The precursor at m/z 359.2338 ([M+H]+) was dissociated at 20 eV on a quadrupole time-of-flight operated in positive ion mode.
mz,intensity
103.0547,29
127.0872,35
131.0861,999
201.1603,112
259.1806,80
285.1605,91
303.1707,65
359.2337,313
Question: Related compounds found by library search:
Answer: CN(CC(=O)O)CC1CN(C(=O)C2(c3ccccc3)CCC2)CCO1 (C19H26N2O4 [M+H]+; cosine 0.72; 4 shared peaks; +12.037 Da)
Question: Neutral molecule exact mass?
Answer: 358.2256
Question: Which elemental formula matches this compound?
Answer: C21H30N2O3
Question: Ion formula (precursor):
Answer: C21H31N2O3+
Question: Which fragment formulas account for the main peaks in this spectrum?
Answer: 285.1605 C17H21N2O2+; 201.1603 C10H21N2O2+; 131.0861 C10H11+
Question: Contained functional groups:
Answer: amide, carbamate, benzene ring
Question: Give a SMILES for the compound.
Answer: CC(C)COC(=O)N1CCCN(C(=O)C2(c3ccccc3)CCC2)CC1
